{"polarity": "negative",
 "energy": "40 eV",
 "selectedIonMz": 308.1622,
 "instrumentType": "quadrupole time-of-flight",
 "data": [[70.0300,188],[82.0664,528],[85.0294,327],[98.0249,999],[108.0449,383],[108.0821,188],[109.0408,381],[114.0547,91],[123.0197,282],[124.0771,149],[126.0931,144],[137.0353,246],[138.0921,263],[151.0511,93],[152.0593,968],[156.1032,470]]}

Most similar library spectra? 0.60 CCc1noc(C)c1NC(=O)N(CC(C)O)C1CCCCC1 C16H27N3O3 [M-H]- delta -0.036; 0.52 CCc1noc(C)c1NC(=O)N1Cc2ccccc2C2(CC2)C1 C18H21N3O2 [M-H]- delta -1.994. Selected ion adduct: [M-H]-. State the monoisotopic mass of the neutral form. 309.1689. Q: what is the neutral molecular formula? C15H23N3O4. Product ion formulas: 152.0593 C7H8N2O2-, 98.0249 C4H4NO2-, 82.0664 C5H8N-. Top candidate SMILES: CCc1noc(C)c1NC(=O)N1CC(C)OC2(CCOC2)C1.
